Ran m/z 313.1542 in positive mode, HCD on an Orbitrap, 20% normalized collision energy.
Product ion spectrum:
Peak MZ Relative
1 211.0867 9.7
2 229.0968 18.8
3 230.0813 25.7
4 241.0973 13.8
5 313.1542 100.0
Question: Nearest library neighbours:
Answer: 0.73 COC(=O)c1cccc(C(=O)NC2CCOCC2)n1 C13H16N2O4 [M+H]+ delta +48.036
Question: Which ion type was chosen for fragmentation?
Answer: [M+H]+
Question: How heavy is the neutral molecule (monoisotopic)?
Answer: 312.1474
Question: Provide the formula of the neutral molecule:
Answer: C18H20N2O3
Question: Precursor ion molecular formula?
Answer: C18H21N2O3+
Question: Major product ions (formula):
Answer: 241.0973 C14H13N2O2+; 229.0968 C13H13N2O2+; 211.0867 C13H11N2O+
Question: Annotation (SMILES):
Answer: COc1ccccc1-c1ccc(C(=O)NC2CCOCC2)nc1
